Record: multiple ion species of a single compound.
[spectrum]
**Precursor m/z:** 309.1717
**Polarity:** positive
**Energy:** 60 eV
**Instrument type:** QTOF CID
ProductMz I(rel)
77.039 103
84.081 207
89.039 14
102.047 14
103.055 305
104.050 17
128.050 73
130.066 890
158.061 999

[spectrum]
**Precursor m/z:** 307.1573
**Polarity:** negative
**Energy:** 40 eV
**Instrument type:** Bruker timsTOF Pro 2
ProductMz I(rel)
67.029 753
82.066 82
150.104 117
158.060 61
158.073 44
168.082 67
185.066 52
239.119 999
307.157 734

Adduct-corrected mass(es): 308.1644 from 309.1717 as [M+H]+, 308.1646 from 307.1573 as [M-H]-.
Q: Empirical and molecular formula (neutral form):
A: C18H20N4O
Q: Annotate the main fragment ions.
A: from the [M-H]- precursor, 239.119 C15H15N2O-; 158.060 C10H8NO-; 150.104 C8H12N3-; 82.066 C5H8N-; 67.029 C3H3N2-
Q: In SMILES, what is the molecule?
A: Cc1[nH]c2ccccc2c1C(=O)N1CCCC(n2cccn2)C1
